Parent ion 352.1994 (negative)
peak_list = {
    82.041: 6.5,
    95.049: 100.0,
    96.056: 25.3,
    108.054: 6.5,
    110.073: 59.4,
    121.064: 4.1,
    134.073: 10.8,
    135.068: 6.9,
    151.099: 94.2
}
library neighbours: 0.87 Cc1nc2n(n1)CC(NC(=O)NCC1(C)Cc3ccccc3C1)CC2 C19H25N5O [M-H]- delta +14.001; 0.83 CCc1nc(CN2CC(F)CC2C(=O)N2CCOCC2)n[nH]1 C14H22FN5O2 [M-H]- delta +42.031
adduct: [M+HCOO]-
neutral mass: 307.2008
formula: C15H25N5O2
fragments: 151.099 C7H11N4-; 110.073 C5H8N3-; 95.049 C6H7O-
smiles: CCCC1(NC(=O)NC2CCc3nc(C)nn3C2)CCOC1
instrument: Bruker timsTOF Pro 2
collision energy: 60 eV
ccs: 189.7
